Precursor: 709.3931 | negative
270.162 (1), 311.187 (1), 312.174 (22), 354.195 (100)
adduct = [2M-H]-
formula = C19H25N5O2
precursor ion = C38H49N10O4-
fragments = 354.195 C19H24N5O2-
groups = amide; tertiary amine; benzene ring; pyrrolidine; pyrimidine
smiles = CCc1ccccc1C(=O)N1CCC(N(C)Cc2cc(=O)[nH]c(N)n2)C1
instrument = Bruker timsTOF Pro 2
collision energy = 60 eV
ccs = 269.2
